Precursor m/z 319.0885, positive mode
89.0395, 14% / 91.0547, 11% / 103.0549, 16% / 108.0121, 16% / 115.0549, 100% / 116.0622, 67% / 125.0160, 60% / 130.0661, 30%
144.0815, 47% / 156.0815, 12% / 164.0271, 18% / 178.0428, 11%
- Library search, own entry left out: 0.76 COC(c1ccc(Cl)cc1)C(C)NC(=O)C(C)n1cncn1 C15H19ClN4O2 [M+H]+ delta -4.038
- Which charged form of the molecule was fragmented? [M+H]+
- Which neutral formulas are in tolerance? C12H16F5O2P (+1.3 ppm), C13H19ClN2O3S (+2.3 ppm), C19H11FN2O2 (+2.4 ppm); 77 CHNOPSFCl formulas within 10 ppm
- What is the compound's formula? C13H19ClN2O3S
- Notable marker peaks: 91.0547 = benzyl/tropylium
- Report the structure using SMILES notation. c1cc(Cl)cc(C2OCCN(S(=O)(=O)N(C)C)C2C)c1
- Any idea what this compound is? rac-(2R,3R)-2-(3-chlorophenyl)-N,N,3-trimethylmorpholine-4-sulfonamide
- Which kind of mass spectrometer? Bruker timsTOF Pro 2
- CE: 60 eV
- CCS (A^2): 159.8
